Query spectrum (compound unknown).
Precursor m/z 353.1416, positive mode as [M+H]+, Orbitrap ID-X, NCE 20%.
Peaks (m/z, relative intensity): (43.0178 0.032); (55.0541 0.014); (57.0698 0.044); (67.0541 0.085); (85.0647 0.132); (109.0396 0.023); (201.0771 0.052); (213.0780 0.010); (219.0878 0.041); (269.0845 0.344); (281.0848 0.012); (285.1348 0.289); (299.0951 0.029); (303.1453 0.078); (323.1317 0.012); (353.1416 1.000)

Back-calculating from [M+H]+, 353.1416 - 1.0073 yields a neutral mass of 352.1343 Da.
Formula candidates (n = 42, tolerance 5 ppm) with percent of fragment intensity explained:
C16H26F2O2S2 +0.3 ppm, 98%
C16H18F2N4O3 -1.1 ppm, 100%
C11H19ClF2N8O +1.4 ppm, 96%
C10H19F2N8O2P +1.9 ppm, 96%
C9H18F2N10OS -3.0 ppm, 98%
Result: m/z 109.0396 explained (C5H5N2O+, C16H18F2N4O3); not explained (C16H26F2O2S2).
Top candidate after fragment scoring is C16H18F2N4O3 at -1.1 ppm with RDBE 9.
Assigned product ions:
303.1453 C15H19N4O3+, loss of CF2
285.1348 C15H17N4O2+, loss of CH2F2O
269.0845 C11H11F2N4O2+, loss of C5H8O
219.0878 C10H11N4O2+, loss of C6H8F2O
201.0771 C10H9N4O+, loss of C6H10F2O2
85.0647 C5H9O+, loss of C11H10F2N4O2
67.0541 C5H7+, loss of C11H12F2N4O3
57.0698 C4H9+, loss of C12H10F2N4O3; butyl cation
43.0178 C2H3O+, loss of C14H16F2N4O2
Substructures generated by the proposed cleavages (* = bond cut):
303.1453 *Oc1ccc(NC(=O)c2cnn(C3CCOCC3)c2C)cn1
285.1348 *c1ccc(NC(=O)c2cnn(C3CCOCC3)c2C)cn1
269.0845 *n1ncc(C(=O)Nc2ccc(OC(F)F)nc2)c1C
219.0878 *Oc1ccc(NC(=O)c2cnn(*)c2C)cn1
Formula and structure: C16H18F2N4O3; Cc1c(C(=O)Nc2ccc(OC(F)F)nc2)cnn1C1CCOCC1
